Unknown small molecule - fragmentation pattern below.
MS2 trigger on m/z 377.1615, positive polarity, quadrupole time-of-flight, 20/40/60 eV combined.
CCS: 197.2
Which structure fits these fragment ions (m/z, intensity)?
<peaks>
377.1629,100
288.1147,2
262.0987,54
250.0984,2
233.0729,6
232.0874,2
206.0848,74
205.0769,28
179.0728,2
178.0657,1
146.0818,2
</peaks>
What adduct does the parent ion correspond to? [M+H]+. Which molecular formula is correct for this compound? C21H20N4O3. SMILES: c1cnccc1-c1cc(C(=O)N2CC(NC(=O)COC)C2)c2ccccc2n1.
